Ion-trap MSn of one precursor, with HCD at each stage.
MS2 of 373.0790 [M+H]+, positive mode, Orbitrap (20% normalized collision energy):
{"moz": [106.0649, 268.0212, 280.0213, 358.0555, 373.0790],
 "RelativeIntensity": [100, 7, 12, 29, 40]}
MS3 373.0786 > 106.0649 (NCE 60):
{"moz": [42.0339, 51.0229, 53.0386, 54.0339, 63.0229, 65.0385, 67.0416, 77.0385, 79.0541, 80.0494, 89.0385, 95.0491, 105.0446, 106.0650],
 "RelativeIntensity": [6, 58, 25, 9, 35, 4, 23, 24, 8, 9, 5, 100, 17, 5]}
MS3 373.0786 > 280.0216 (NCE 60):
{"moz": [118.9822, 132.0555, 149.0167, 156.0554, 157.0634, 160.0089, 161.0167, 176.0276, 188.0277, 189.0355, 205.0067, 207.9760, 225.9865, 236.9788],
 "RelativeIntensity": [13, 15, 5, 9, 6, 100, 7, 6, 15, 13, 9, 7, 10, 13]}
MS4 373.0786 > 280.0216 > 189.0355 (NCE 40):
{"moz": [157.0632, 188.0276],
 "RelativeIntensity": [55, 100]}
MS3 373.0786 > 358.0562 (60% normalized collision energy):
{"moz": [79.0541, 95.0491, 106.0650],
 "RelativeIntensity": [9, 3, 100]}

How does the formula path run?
C17H17N4O2S2+ -(C10H9N3O2S2)-> C7H8N+
C17H17N4O2S2+ -(C6H7N)-> C11H10N3O2S2+ -(C2H3O2S)-> C9H7N3S+
C17H17N4O2S2+ -(CH3)-> C16H14N4O2S2+
Question: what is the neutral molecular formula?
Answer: C17H16N4O2S2
Question: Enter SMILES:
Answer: Cn1c2cc([S+](C)[O-])sc2c2cnn(Cc3cccc(N)c3)c(=O)c21
